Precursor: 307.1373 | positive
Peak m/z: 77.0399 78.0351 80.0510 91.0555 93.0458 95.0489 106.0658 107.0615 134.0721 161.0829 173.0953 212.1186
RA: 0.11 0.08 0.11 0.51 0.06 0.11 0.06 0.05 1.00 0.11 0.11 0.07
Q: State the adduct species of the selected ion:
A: [M+H]+
Q: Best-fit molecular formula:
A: C15H16F2N4O
Q: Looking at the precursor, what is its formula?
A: C15H17F2N4O+
Q: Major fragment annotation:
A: 212.1186 C13H14N3+; 78.0351 C2H5FNO+
Q: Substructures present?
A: amide, benzene ring
Q: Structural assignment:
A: O=C(NC1CCc2nnc(Cc3ccccc3)n2C1)C(F)F
Q: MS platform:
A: Bruker timsTOF Pro 2
Q: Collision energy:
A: 60 eV
Q: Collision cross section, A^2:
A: 167.9
